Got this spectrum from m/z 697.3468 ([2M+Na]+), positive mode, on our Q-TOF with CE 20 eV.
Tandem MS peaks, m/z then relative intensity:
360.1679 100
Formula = C20H23N3O2
